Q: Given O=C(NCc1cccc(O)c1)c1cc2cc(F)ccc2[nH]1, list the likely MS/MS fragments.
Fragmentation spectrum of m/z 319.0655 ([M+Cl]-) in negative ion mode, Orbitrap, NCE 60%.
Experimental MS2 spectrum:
strong (>30%): 134.041 [C8H5FN-]
medium (5-30%): 41.998 [CNO-] 148.040 [C8H6NO2-]
weak (<5%): 114.035 [C8H4N-] 120.045 [C7H6NO-] 122.061 [C7H8NO-] 177.046 [C9H6FN2O-]
